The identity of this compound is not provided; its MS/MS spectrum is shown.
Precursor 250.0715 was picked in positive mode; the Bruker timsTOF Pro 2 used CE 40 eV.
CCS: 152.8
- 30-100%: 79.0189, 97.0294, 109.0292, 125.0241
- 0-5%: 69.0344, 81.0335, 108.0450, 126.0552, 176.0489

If [M+H]+ is correct, the neutral compound is 250.0715 - 1.0073 = 249.0642 Da.
Candidate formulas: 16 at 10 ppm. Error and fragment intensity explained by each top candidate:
C12H11NO5 +2.0 ppm, 100%
C9H12FNO6 -2.6 ppm, 100%
C7H12ClN5O3 +5.4 ppm, 100%
C10H8FN5O2 -7.9 ppm, 100%
C11H12N3O2P -10.0 ppm, 100%
Rather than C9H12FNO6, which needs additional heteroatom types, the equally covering C12H11NO5 is selected (+2.0 ppm, RDBE 8).
Product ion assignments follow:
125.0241 C6H5O3+, loss of C6H7NO2
109.0292 C6H5O2+, loss of C6H7NO3
108.0450 C6H6NO+, loss of C6H6O4
97.0294 C5H5O2+, loss of C7H7NO3
79.0189 C5H3O+, loss of C7H9NO4
Structural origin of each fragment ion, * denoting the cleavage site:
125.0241 *Cc1ccc(C(=O)O)o1
109.0292 *C(=O)c1ccoc1C
79.0189 *c1ccoc1C
It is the C12H11NO5 compound drawn as Cc1occc1C(=O)NCc1ccc(C(=O)O)o1.
